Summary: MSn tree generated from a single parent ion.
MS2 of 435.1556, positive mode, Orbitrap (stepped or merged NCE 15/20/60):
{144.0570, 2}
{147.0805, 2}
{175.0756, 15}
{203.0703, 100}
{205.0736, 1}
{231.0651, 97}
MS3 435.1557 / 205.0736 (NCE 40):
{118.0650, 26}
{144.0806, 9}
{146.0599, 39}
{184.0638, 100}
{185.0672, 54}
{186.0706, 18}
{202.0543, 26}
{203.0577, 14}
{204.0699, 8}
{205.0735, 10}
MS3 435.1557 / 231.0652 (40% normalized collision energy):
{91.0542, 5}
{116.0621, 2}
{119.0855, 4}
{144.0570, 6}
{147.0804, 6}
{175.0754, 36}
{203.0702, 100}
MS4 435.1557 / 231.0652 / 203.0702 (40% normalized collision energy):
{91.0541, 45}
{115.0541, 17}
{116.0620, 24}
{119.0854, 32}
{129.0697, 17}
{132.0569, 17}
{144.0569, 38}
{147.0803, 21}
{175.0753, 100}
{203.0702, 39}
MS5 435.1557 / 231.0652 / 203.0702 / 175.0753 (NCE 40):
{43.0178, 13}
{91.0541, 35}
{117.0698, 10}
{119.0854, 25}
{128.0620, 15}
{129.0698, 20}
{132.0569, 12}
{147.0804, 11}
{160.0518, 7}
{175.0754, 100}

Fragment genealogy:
C24H23N2O6+, minus C13H12NO3 gives C11H11NO3+
C24H23N2O6+, minus C11H12N2O2 gives C13H11O4+, minus CO gives C12H11O3+, minus CO gives C11H11O2+
Q: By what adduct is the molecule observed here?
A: [M+H]+
Q: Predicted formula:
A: C24H22N2O6
Q: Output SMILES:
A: c1c(C)cc2oc(=O)c(CC(=O)NC(Cc3c[nH]c4ccccc34)C(=O)O)c(C)c2c1O
